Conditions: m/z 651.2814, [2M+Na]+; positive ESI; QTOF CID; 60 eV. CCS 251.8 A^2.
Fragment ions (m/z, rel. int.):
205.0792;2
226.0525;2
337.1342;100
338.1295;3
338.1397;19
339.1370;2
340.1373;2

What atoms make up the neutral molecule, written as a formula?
C18H22N2OS
Proper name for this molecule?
1-[4-(4-methyl-1,3-thiazol-2-yl)piperidin-1-yl]-3-phenylpropan-1-one
SMILES:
Cc1csc(C2CCN(C(=O)CCc3ccccc3)CC2)n1
